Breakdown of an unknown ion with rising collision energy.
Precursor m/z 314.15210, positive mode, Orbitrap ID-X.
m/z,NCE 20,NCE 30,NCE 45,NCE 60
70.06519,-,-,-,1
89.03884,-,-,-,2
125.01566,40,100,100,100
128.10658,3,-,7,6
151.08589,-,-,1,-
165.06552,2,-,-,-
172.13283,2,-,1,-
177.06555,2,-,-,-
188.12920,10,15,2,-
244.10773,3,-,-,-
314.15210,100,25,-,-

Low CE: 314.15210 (C16H25ClNO3+) most intense. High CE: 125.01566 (C7H6Cl+) most intense.
Adduct	[M+H]+
Formula	C16H24ClNO3
Smiles	CC1CN(CC(O)COCc2ccc(Cl)cc2)CC(C)O1
